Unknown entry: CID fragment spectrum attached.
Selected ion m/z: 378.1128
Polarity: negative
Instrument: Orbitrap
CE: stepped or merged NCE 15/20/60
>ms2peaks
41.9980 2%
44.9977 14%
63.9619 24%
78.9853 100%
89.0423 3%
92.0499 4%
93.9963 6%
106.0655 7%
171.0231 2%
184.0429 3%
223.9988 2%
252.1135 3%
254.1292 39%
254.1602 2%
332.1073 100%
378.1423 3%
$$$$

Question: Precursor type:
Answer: [M+HCOO]-
Question: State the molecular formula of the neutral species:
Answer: C16H19N3O3S
Question: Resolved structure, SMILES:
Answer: Cc1ccc(N(CC(=O)NCc2ccncc2)S(C)(=O)=O)cc1
